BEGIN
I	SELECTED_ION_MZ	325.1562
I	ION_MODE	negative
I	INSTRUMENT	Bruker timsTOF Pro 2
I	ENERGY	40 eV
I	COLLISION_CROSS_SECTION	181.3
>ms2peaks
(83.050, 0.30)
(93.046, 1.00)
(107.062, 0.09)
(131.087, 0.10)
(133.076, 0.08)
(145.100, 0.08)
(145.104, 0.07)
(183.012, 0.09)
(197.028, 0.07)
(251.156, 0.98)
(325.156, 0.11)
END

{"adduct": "[M-H]-", "neutral_mass": "326.1630", "formula": "C19H22N2O3", "rdbe": "10", "groups": "carboxylic acid, alcohol, benzene ring, pyridine, piperidine", "smiles": "C1CN(c2cccc(C(=O)O)n2)CC(CO)(Cc2ccccc2)C1", "name": "6-[3-benzyl-3-(hydroxymethyl)piperidin-1-yl]pyridine-2-carboxylic acid"}
